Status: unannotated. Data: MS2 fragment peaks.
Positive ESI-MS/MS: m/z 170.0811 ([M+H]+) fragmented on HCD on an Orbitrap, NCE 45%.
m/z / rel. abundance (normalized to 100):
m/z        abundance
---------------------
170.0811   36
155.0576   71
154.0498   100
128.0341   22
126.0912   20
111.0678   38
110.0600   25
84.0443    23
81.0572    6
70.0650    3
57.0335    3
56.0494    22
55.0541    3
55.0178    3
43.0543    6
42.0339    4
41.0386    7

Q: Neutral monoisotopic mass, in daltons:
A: 169.0739
Q: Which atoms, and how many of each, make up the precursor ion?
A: C8H12NO3+
Q: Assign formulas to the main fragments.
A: 155.0576 C7H9NO3+; 154.0498 C7H8NO3+; 111.0678 C6H9NO+
Q: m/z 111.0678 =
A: C6H9NO+
Q: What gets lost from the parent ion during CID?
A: CH3 (a methyl radical) to 155.0576
Q: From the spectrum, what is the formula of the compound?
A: C8H11NO3
Q: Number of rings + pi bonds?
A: 4
Q: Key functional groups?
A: carboxylic acid
Q: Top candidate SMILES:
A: Cc1nc(C(C)C)oc1C(=O)O
